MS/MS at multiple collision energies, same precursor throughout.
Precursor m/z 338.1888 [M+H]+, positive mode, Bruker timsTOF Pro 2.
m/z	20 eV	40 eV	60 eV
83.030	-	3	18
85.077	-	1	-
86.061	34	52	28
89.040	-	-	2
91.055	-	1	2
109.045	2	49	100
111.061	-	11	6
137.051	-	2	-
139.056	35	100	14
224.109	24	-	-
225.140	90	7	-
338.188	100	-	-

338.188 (C17H25FN3O3+) is most intense at low collision energy but is overtaken by 109.045 (C7H6F+) at high collision energy.
Major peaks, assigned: 225.140 C12H18FN2O+, 139.056 C8H8FO+, 111.061 C7H8F+, 109.045 C7H6F+, 86.061 C4H8NO+, 83.030 C5H4F+. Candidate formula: C17H24FN3O3. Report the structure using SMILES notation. COc1ccc(F)cc1CN1CCN(C(=O)C2COCCN2)CC1.
